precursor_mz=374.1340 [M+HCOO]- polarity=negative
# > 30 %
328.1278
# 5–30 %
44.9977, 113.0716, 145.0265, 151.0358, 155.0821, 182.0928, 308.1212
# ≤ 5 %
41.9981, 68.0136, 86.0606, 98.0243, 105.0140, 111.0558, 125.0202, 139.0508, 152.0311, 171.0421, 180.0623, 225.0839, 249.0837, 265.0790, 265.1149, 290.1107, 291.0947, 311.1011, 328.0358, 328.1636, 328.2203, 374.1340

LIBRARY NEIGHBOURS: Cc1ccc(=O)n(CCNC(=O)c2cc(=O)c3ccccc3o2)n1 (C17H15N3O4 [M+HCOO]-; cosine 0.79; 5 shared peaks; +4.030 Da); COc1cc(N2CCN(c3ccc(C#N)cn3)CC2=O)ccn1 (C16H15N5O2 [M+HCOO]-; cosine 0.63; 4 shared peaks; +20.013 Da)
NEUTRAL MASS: 329.1351
CANDIDATE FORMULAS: C11H24ClN3O6 (+1.3 ppm), C15H18F3N3O2 (+2.1 ppm), C11H20N7O3P (-2.2 ppm); 25 CHNOPSFCl formulas within 5 ppm
FORMULA: C15H18F3N3O2
FRAGMENTS: 328.1278 C15H17F3N3O2-; 308.1212 C15H16F2N3O2-; 182.0928 C8H12N3O2-; 155.0821 C7H11N2O2-; 151.0358 C9H5F2-; 145.0265 C7H4F3-; 125.0202 C7H3F2-; 113.0716 C5H9N2O-
SMILES: NC(CC(=O)NCC(=O)NC1CC1)Cc1cc(F)c(F)cc1F
INSTRUMENT: Orbitrap ID-X
COLLISION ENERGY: merged NCE 15/20/60
